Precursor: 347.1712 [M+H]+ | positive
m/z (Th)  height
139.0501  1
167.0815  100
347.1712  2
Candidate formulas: C17H22N4O4 (-0.5 ppm), C12H23ClN8O2 (+1.9 ppm), C17H25ClF2N2O (+4.6 ppm); 28 CHNOPSFCl formulas within 5 ppm. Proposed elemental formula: C17H22N4O4. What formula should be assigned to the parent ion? C17H23N4O4+. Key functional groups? amide, piperazine, furan, pyrazole. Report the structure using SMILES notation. CCOc1nn(CC)cc1C(=O)N1CCN(C(=O)c2ccco2)CC1. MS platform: Orbitrap ID-X. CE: NCE 20%.
